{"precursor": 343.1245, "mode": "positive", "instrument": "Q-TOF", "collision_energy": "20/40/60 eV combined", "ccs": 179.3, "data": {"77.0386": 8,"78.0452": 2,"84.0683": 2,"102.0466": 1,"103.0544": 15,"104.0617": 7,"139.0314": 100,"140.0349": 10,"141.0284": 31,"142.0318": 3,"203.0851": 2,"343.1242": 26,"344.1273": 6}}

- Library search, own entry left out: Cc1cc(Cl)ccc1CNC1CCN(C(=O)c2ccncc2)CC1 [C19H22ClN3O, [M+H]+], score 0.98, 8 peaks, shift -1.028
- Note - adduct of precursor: [M+H]+
- Formula: C16H23ClN2O2S
- MS2 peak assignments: 139.0314 C8H8Cl+, 103.0544 C8H7+, 77.0386 C6H5+
- Going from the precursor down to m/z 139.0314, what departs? C8H16N2O2S
- Contained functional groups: sulfone; tertiary amine; benzene ring; piperazine; aryl chloride
- Deduced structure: Cc1cc(Cl)ccc1CN1CCN(C2CCS(=O)(=O)C2)CC1
